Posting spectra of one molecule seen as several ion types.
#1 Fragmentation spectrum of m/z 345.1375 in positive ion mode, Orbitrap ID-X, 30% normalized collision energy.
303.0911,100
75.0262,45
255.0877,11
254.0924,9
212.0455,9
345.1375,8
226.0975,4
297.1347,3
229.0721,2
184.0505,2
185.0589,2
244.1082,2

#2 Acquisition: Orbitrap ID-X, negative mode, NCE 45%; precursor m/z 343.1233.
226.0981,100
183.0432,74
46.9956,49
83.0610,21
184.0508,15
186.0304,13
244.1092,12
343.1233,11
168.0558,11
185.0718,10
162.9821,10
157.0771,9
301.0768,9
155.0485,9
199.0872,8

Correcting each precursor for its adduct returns 344.1302 from 345.1375 as [M+H]+; 344.1306 from 343.1233 as [M-H]-.
Q: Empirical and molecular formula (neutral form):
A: C17H20N4O2S
Q: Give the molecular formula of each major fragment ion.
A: from the [M-H]- precursor, 226.0981 C13H12N3O-, 184.0508 C10H6N3O-, 183.0432 C10H5N3O-, 168.0558 C10H6N3-, 46.9956 CH3S-
Q: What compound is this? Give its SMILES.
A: CSCCNC(=O)c1cc(-c2ccco2)nc2c1cnn2C(C)C
